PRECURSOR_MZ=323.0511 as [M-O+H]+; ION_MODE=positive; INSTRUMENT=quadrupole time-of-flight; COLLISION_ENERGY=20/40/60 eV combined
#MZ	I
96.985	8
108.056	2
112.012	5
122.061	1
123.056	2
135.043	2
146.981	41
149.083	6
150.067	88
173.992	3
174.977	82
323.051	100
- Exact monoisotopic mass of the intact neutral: 338.0378
- What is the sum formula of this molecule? C13H15BrN4O2
- Formula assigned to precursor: C13H16BrN4O+
- Groups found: amide, methoxy, pyridine, pyrazole, aryl bromide
- Predicted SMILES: COc1ncc(Br)cc1CNC(=O)CCc1cn[nH]c1
